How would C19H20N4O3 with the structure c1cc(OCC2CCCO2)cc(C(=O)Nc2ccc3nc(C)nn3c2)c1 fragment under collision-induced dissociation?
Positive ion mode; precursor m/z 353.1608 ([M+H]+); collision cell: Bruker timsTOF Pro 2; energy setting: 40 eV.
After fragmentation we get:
      M/Z Rel. Int.
  121.029     100.0
  269.103      95.0
  205.086      75.6
  353.161      62.8
  268.096      40.1
  150.067      34.5
  239.093      32.2
  240.101      30.5
  175.062      30.5
  148.075      14.0
  122.072      11.7
   93.034       9.1
  159.045       8.4
  281.103       8.3
  149.082       8.3
  187.076       8.0
  267.088       7.8
  252.100       5.9
  107.049       5.8
   85.065       5.5
